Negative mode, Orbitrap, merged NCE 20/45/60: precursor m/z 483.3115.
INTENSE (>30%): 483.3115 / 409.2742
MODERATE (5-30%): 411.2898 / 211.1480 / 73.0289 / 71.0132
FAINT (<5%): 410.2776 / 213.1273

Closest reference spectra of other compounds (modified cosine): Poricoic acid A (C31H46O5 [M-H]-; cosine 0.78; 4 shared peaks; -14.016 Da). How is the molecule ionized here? [M-H]-. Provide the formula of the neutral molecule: C30H44O5. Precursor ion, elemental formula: C30H43O5-. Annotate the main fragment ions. 411.2898 C27H39O3-, 409.2742 C27H37O3-, 213.1273 C15H17O-, 211.1480 C16H19-, 73.0289 C3H5O2-, 71.0132 C3H3O2-. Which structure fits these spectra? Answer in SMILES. C=C(C)C1CC=C2C(=CCC3(C)C(C(CCC=C(C)C)C(=O)O)C(O)CC23C)C1(C)CCC(=O)O. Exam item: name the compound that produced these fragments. Poricoic acid B.
